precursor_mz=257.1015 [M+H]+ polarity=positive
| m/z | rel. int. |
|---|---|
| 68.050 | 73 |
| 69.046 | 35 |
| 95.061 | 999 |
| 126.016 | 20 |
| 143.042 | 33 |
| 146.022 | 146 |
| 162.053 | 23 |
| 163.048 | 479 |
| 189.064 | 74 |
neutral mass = 256.0936
formula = C11H11F3N4
fragments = 163.048 C6H6F3N2+, 146.022 C6H3F3N+, 95.061 C5H7N2+
rdbe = 7
name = N-[1-(1H-pyrazol-4-yl)ethyl]-5-(trifluoromethyl)pyridin-2-amine
smiles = FC(F)(F)c1ccc(NC(C)c2cn[nH]c2)nc1
instrument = Bruker timsTOF Pro 2
collision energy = 40 eV
ccs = 154.7
